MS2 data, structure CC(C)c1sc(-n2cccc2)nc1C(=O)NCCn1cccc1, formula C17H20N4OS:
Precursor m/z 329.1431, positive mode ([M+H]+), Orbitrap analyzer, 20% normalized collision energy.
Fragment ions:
126.0371:7[C6H8NS+] 191.0636:4[C10H11N2S+] 262.1008:76[C13H16N3OS+] 311.1327:100[C17H19N4S+] 329.1431:15[C17H21N4OS+]
